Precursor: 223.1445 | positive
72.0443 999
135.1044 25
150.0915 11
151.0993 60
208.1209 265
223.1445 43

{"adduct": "[M]+", "formula": "C12H19N2O2+", "fragments": "208.1209 C11H16N2O2+, 151.0993 C9H13NO+, 72.0443 C3H6NO+", "class": "Benzene and substituted derivatives / Phenoxy compounds", "smiles": "CN(C)C(=O)Oc1cccc([N+](C)(C)C)c1", "name": "Neostigmine", "instrument": "Orbitrap ID-X", "collision_energy": "NCE 45%"}
